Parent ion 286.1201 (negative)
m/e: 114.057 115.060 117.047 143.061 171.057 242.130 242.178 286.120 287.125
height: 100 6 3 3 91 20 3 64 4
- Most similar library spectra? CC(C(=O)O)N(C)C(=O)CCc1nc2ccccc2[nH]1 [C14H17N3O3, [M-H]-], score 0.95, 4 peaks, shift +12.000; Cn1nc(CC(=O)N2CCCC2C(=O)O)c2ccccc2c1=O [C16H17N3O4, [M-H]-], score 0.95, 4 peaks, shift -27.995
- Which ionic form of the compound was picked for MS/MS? [M-H]-
- exact_mass_neutral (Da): 287.1270
- Possible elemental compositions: C15H17N3O3 (+1.3 ppm), C12H21ClF3NO (+3.5 ppm), C7H22ClN7OS (-7.4 ppm), C10H23FNO5P (-8.4 ppm), C10H23F2N3S2 (-9.6 ppm); 29 CHNOPSFCl formulas within 10 ppm
- Assigned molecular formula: C15H17N3O3
- Identify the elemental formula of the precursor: C15H16N3O3-
- Candidate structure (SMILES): C(Cc1nc2ccccc2[nH]1)C(=O)N1CCCC1C(=O)O
- Instrument: Bruker timsTOF Pro 2
- Which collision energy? 20 eV
- Collision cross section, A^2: 166.9
